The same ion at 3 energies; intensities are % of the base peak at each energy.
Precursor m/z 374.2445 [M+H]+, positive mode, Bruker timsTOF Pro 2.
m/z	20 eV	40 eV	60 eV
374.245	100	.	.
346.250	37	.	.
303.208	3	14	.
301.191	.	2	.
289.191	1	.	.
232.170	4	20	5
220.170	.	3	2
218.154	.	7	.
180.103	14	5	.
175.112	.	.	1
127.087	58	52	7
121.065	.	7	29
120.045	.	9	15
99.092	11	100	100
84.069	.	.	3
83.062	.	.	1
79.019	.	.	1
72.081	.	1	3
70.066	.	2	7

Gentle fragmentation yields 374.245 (C21H32N3O3+) as the main ion, while stronger fragmentation makes 99.092 (C5H11N2+) the main ion.
Q: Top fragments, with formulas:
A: 346.250 C20H32N3O2+, 303.208 C18H27N2O2+, 232.170 C15H22NO+, 180.103 C10H14NO2+, 127.087 C6H11N2O+, 121.065 C8H9O+, 120.045 C7H6NO+, 99.092 C5H11N2+
Q: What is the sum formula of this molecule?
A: C21H31N3O3
Q: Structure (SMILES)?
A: c1cc(OC)ccc1CCC1CCN(C(=O)CN2CCN(C)C(=O)C2)CC1
